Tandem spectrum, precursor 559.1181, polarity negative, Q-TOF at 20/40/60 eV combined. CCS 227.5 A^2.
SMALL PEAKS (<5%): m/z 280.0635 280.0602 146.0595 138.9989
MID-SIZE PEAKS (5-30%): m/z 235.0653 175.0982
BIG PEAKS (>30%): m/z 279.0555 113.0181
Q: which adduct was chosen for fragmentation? [2M-H]-
What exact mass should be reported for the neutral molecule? 280.0630
Candidate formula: C11H12N4O3S
Which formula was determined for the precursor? C22H23N8O6S2-
Structure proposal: CCc1cc(C(=O)NCc2nc(C(=O)O)cs2)n[nH]1
Known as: 2-{[(5-ethyl-1H-pyrazol-3-yl)formamido]methyl}-1,3-thiazole-4-carboxylic acid
